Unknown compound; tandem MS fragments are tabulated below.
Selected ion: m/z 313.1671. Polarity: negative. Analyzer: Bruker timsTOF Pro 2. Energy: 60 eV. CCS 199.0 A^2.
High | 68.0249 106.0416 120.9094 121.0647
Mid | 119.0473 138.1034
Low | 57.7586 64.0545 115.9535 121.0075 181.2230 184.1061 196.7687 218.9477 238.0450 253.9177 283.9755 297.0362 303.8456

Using [M-H]-, the arithmetic 313.1671 + 1.0073 gives 314.1744 Da for M.
formula_candidates=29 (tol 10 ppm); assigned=C17H22N4O2; error=+0.3 ppm; rdbe=9
Peak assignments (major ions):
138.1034 C7H12N3-, loss of C10H9NO2
121.0647 C8H9O-, loss of C9H12N4O
106.0416 C5H4N3-, loss of C12H17NO2
68.0249 C2H2N3-, loss of C15H19NO2
Here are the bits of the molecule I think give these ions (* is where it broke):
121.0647 *c1ccc(CC)cc1O
68.0249 *n1cncn1
Result: 5-ethyl-2-{4-[(1H-1,2,4-triazol-1-yl)methyl]piperidine-1-carbonyl}phenol | C17H22N4O2 | CCc1ccc(C(=O)N2CCC(Cn3cncn3)CC2)c(O)c1
